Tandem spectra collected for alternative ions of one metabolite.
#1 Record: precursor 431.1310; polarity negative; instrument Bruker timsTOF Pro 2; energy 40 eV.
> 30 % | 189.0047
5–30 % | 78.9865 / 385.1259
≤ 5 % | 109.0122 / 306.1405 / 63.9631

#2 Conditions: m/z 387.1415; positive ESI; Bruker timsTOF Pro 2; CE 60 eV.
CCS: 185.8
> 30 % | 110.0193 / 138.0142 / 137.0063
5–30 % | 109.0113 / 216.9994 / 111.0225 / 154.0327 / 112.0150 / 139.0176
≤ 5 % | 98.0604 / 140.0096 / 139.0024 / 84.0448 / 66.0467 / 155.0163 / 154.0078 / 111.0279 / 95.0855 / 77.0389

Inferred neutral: 386.1328 from 431.1310 as [M+HCOO]-, 386.1342 from 387.1415 as [M+H]+
Formula: C17H26N2O4S2
Fragments: from the [M+H]+ precursor, 216.9994 C8H9O3S2+, 138.0142 C7H6OS+, 137.0063 C7H5OS+, 110.0193 C6H6S+, 109.0113 C6H5S+
Smiles: Cc1sc(C(=O)NC2CCC(=O)NC2C(C)(C)C)cc1CS(C)(=O)=O
